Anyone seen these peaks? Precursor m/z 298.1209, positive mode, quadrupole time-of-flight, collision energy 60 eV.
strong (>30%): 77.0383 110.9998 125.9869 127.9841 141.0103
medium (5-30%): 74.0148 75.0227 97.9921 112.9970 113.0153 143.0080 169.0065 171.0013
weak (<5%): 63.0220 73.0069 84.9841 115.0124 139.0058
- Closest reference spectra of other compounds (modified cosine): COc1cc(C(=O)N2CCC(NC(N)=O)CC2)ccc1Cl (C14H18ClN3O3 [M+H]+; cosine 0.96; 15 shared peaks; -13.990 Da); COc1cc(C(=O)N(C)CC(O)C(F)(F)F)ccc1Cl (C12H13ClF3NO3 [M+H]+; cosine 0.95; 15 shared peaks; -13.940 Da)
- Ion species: [M+H]+
- Formulas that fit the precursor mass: C16H15F4N (-1.5 ppm), C15H20ClNO3 (+1.5 ppm), C11H24NO4PS (-9.2 ppm); 32 CHNOPSFCl formulas within 10 ppm
- Formula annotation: C15H20ClNO3
- Fragment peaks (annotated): 125.9869 C6H3ClO+; 110.9998 C6H4Cl+; 77.0383 C6H5+
- Title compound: 2-[1-(4-chloro-3-methoxybenzoyl)pyrrolidin-2-yl]propan-2-ol
- SMILES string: COc1cc(C(=O)N2CCCC2C(C)(C)O)ccc1Cl
